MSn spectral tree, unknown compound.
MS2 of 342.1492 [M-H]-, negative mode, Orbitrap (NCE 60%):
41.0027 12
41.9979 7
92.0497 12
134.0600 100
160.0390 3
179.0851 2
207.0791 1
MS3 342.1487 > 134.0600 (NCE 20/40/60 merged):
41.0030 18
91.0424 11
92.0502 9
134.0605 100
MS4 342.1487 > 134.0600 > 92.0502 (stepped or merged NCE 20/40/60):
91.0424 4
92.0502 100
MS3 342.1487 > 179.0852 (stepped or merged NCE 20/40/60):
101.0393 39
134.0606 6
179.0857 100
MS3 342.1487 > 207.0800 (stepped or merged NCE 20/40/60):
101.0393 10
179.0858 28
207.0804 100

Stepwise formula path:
C23H20NO2- -(C9H9NO2)-> C14H11-
C23H20NO2- -(C8H9NO)-> C15H11O-
{"formula": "C23H21NO2", "smiles": "CC(=O)c1cccc(NC(=O)c2ccccc2CCc2ccccc2)c1"}
